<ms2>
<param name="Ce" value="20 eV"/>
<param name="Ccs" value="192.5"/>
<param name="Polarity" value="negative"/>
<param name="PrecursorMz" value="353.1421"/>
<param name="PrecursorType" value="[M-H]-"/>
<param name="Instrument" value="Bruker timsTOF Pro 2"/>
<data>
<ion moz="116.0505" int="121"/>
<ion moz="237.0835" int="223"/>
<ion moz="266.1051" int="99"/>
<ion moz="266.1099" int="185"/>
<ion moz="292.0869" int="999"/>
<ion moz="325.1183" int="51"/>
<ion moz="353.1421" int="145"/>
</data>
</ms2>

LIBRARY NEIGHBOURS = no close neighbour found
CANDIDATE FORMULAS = C19H19FN4O2 (+0.5 ppm), C8H22ClF3N8O2 (-3.6 ppm), C21H22O5 (+7.5 ppm), C9H22F4N6O2S (+9.2 ppm); 66 CHNOPSFCl formulas within 10 ppm
FORMULA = C19H19FN4O2
PRECURSOR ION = C19H18FN4O2-
SMILES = CCONC(=O)NCc1cn(-c2ccccc2)nc1-c1ccc(F)cc1
